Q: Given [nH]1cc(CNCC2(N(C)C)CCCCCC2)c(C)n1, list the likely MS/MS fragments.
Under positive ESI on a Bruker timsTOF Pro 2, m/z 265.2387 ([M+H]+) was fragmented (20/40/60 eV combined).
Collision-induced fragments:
mass:67.054 rel:3 annotation:C5H7+
mass:68.050 rel:3 annotation:C4H6N+
mass:81.070 rel:3 annotation:C6H9+
mass:95.061 rel:100 annotation:C5H7N2+
mass:109.102 rel:12 annotation:C8H13+
mass:126.129 rel:56 annotation:C8H16N+
mass:154.160 rel:20 annotation:C10H20N+
mass:220.182 rel:29 annotation:C13H22N3+
mass:265.239 rel:6 annotation:C15H29N4+
